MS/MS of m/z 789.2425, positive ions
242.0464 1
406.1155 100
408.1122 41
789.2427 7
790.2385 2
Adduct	[2M+Na]+
Formula	C18H18ClN7O
Fragments	406.1155 C18H18ClN7NaO+
Smiles	O=C(NC1CCCn2ncnc21)c1nc(C2CC2)n(-c2ccccc2Cl)n1
Instrument	Bruker timsTOF Pro 2
Collision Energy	stepped 20/40/60 eV
Ccs	279.0
